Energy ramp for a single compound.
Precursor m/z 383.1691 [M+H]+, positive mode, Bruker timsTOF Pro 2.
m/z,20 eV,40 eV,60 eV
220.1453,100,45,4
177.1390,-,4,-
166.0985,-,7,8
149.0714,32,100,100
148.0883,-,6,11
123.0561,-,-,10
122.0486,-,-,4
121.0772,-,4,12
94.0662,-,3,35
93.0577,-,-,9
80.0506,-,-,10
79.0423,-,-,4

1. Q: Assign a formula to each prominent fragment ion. 149.0714 C8H9N2O+
2. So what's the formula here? C18H21F3N4O2
3. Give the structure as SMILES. CN(C)c1ccc(C(=O)NC(C)(C)COc2ccc(C(F)(F)F)cn2)cn1
